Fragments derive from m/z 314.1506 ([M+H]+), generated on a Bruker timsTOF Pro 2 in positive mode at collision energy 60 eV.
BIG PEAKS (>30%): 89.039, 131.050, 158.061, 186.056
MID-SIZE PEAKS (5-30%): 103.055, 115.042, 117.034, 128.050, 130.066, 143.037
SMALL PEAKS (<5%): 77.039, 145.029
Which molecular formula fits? C17H19N3O3. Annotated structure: CC1CN(C(=O)c2cn(C)c(=O)c3ccccc23)CC1C(N)=O.
